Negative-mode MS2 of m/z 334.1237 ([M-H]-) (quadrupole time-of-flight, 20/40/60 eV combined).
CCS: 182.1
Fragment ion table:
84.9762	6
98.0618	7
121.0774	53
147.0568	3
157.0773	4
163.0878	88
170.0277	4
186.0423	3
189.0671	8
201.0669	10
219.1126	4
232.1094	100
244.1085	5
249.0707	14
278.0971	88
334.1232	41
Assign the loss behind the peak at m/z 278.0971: C3H4O. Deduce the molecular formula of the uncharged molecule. C16H21N3O3S. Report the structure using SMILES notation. CCC(=O)N1CSCC1C(=O)Nc1cc(NC(C)=O)ccc1C.
